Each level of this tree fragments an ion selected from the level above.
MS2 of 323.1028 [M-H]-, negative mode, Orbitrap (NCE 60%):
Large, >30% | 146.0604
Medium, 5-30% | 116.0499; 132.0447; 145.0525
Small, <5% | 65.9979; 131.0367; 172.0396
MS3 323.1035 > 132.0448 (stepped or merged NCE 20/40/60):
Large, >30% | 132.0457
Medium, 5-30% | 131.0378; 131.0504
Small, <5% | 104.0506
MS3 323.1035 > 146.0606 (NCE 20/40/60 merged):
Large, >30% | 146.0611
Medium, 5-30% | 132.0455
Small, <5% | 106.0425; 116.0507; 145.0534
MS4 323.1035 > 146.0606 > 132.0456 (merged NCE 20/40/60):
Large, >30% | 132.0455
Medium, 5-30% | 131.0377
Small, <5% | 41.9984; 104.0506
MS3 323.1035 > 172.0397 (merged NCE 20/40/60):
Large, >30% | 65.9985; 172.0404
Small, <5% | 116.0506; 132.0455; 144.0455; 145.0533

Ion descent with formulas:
C18H15N2O4- -(C10H9NO3)-> C8H6NO-
C18H15N2O4- -(C9H7NO3)-> C9H8NO- -(CH2)-> C8H6NO-
C18H15N2O4- -(C8H9NO2)-> C10H6NO2-
Q: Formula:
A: C18H16N2O4
Q: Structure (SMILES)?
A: COC(=O)c1cccc(NC(=O)Cc2noc3ccc(C)cc23)c1
Q: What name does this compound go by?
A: methyl 3-{[(5-methyl-1,2-benzisoxazol-3-yl)acetyl]amino}benzoate
